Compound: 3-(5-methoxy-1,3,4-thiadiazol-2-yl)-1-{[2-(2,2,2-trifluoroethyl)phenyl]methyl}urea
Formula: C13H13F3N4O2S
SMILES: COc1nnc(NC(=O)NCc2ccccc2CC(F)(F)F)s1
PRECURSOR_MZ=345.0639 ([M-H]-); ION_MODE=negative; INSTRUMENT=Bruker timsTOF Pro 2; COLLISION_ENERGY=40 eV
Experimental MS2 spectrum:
0-5% at m/z 236.0632	256.0695.
5-30% at m/z 72.9864 [CHN2S-]	148.0573 [C9H7FN-].
30-100% at m/z 66.0098	97.9821 [C2N3S-]	114.9847	130.0083 [C3H4N3OS-].
